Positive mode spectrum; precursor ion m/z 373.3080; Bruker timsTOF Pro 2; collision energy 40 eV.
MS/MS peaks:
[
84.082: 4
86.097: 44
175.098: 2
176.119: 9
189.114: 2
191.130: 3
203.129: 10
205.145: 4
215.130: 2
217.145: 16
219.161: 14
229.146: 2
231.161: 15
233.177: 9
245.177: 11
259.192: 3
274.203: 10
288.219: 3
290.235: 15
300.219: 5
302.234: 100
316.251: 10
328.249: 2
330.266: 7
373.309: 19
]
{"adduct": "[M+H]+", "candidate_formulas": "C23H39F3 (+0.9 ppm), C21H36N6 (+1.6 ppm), C20H41ClN4 (-3.4 ppm), C25H40O2 (-5.7 ppm); 9 CHNOPSFCl formulas within 10 ppm", "formula": "C21H36N6", "groups": "tertiary amine; pyrimidine", "smiles": "CCN1CCCN(c2cc(C3CC3)nc(N3CCCN(CC)CC3)n2)CC1"}
